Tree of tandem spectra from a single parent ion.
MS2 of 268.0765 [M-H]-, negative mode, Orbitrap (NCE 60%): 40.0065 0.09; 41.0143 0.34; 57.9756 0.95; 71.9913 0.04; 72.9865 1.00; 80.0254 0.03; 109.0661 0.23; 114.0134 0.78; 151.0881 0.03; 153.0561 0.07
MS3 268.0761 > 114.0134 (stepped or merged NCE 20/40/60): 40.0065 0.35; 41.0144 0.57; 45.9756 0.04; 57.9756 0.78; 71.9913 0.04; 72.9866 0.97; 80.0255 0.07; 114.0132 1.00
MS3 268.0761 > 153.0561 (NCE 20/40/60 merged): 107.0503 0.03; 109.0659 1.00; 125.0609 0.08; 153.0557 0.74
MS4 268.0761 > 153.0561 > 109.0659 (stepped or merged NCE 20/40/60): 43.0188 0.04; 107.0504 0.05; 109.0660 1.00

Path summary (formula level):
C11H14N3O3S- -(C8H10O3)-> C3H4N3S-
C11H14N3O3S- -(C3H5N3S)-> C8H9O3- -(CO2)-> C7H9O-
Predicted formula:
C11H15N3O3S
Which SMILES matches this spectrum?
Cc1nnc(NC(=O)C2CCCCC2C(=O)O)s1
Give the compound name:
2-[(5-methyl-1,3,4-thiadiazol-2-yl)carbamoyl]cyclohexane-1-carboxylic Acid
